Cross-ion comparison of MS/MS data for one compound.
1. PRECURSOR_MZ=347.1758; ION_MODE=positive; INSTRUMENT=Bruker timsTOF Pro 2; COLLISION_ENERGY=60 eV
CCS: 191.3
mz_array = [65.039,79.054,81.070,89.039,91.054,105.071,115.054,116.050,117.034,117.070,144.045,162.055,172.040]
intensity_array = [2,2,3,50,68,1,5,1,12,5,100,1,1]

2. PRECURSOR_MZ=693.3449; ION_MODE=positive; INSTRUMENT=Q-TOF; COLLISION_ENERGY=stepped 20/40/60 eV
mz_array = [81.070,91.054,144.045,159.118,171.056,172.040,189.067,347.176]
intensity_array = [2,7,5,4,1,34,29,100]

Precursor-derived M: 346.1685 from 347.1758 as [M+H]+, 346.1688 from 693.3449 as [2M+H]+.
formula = C22H22N2O2
fragments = from the [2M+H]+ precursor, 347.176 C22H23N2O2+, 189.067 C10H9N2O2+, 172.040 C10H6NO2+, 144.045 C9H6NO+, 91.054 C7H7+
smiles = [nH]1c(C(=O)NC2CCCC(c3ccccc3)C2)cc2ccccc2c1=O
